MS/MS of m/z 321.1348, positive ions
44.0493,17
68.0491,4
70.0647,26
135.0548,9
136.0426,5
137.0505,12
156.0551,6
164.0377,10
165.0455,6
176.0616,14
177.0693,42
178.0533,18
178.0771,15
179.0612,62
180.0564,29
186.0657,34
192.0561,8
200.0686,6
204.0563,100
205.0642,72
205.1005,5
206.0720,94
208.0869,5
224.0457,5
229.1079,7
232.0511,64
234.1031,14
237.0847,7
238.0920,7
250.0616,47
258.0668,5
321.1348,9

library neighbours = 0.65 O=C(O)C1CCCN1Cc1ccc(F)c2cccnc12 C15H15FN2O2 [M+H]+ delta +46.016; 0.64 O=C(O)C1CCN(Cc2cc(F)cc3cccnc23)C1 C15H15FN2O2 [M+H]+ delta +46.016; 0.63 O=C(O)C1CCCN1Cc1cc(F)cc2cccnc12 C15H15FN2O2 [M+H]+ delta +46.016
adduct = [M+H]+
candidate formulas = C18H16N4O2 (+0.6 ppm), C11H16N10S (-1.5 ppm), C15H20ClF3N2 (+2.5 ppm), C15H17FN4O3 (-3.0 ppm); 26 CHNOPSFCl formulas within 5 ppm
formula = C15H17FN4O3
class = Diazanaphthalenes / Naphthyridines
smiles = CCn1cc(C(=O)O)c(=O)c2cc(F)c(N3CCNCC3)nc21
name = enoxacin
instrument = Orbitrap ID-X
collision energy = NCE 60%
